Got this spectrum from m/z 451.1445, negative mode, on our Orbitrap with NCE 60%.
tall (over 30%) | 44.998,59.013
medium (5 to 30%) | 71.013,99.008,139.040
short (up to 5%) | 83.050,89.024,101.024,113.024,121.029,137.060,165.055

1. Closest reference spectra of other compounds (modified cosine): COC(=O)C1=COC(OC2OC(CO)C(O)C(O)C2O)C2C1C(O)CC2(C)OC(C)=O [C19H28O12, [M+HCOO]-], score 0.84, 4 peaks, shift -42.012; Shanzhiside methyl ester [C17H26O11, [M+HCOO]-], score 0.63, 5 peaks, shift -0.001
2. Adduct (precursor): [M+HCOO]-
3. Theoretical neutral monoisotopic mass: 406.1475
4. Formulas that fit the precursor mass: C14H24ClFN8OS (-0.8 ppm), C17H26O11 (-3.0 ppm), C17H22F4N4OS (+3.1 ppm), C10H25F2N8O3PS (-3.2 ppm); 79 CHNOPSFCl formulas within 5 ppm
5. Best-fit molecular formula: C17H26O11
6. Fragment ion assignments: 71.013 C3H3O2-; 59.013 C2H3O2-; 44.998 CHO2-
7. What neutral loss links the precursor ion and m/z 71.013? C15H24O11
8. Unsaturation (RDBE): 5
9. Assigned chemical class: Terpene glycosides
10. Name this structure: 8-O-Acetylharpagide
11. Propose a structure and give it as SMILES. CC(=O)OC1(C)CC(O)C2(O)C=COC(OC3OC(CO)C(O)C(O)C3O)C12
12. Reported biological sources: Ajuga decumbens, Ajuga reptans, Scrophularia scorodonia, Ajuga taiwanensis and 45 more
